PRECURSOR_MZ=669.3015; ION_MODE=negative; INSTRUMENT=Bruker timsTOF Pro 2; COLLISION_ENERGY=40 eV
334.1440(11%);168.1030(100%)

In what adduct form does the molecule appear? [2M-H]-. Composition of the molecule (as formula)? C18H22FNO4. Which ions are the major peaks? 168.1030 C9H14NO2-. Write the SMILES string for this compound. O=C(O)C(CNC(=O)C1CC1C1CCOCC1)c1ccc(F)cc1.
